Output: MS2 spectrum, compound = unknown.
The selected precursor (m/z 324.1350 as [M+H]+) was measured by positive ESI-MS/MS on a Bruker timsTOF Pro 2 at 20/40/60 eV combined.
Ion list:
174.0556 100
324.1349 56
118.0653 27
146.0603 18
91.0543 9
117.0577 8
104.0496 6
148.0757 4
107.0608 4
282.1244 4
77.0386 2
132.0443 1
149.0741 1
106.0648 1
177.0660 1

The [M+H]+ assignment implies a neutral mass of 324.1350 - 1.0073 = 323.1277 Da.
We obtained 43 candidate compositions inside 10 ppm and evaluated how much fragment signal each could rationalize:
C11H17N9OS +0.1 ppm, 100%
C18H17N3O3 +2.3 ppm, 99%
C13H18ClN7O +4.9 ppm, 100%
C12H18N7O2P +5.5 ppm, 100%
Parsimony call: C18H17N3O3 (+2.3 ppm, RDBE 12) beats C11H17N9OS, which covers the fragments equally but needs more heteroatom kinds.
Sub-formulas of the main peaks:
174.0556 C10H8NO2+, loss of C8H10N2O
148.0757 C9H10NO+, loss of C9H8N2O2
146.0603 C9H8NO+, loss of C9H10N2O2
118.0653 C8H8N+, loss of C10H10N2O3
117.0577 C8H7N+, loss of C10H11N2O3
104.0496 C7H6N+, loss of C11H12N2O3
91.0543 C7H7+, loss of C11H11N3O3; benzyl/tropylium
Candidate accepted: CC(=O)Nc1ccc(NC(=O)c2ccc3c(c2)CCC(=O)N3)cc1, C18H17N3O3.
